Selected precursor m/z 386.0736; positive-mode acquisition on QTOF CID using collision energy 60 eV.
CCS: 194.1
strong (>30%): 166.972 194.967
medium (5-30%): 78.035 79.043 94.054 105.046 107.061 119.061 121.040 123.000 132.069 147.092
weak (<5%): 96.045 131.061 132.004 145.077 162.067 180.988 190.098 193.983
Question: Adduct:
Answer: [M+H]+
Question: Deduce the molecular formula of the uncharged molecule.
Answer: C19H16ClN3O2S
Question: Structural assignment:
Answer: O=C(NC1CCCN(c2cccnc2)C1=O)c1sc2ccccc2c1Cl
